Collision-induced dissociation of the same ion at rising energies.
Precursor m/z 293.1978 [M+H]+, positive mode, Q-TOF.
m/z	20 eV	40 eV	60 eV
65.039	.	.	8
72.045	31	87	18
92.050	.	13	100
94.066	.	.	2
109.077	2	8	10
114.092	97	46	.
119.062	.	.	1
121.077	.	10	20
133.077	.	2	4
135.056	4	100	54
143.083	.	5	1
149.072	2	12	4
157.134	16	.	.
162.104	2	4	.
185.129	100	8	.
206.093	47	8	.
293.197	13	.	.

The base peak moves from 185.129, C9H17N2O2+, at the lowest energy to 92.050, C6H6N+, at the highest.
Label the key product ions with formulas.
206.093 C10H12N3O2+; 185.129 C9H17N2O2+; 157.134 C8H17N2O+; 149.072 C8H9N2O+; 135.056 C7H7N2O+; 121.077 C7H9N2+; 114.092 C6H12NO+; 92.050 C6H6N+
Elemental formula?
C15H24N4O2
SMILES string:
CCN(C(=O)N(C)CC(=O)Nc1cccc(C)n1)C(C)C
